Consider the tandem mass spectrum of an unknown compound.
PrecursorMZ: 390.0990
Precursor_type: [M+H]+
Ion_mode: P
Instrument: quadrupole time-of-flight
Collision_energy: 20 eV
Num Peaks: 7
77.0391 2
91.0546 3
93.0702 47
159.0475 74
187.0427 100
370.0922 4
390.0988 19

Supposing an [M+H]+ ion, M works out to 390.0990 - 1.0073 = 389.0917 Da.
formula_candidates=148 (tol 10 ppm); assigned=C17H18F3NO4S; error=+2.2 ppm; rdbe=8
How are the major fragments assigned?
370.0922 C17H18F2NO4S+, loss of hydrogen fluoride (FH)
187.0427 C8H11O3S+, loss of C9H8F3NO
159.0475 C7H11O2S+, loss of C10H8F3NO2
93.0702 C7H9+, loss of C10H10F3NO4S
91.0546 C7H7+, loss of C10H12F3NO4S
Output: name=1-[6-(trifluoromethyl)-3,4-dihydro-2H-1,4-benzoxazine-4-carbonyl]-6lambda6-thiaspiro[2.5]octane-6,6-dione; formula=C17H18F3NO4S; smiles=N1(C(=O)C2CC23CCS(=O)(=O)CC3)CCOc2ccc(C(F)(F)F)cc21
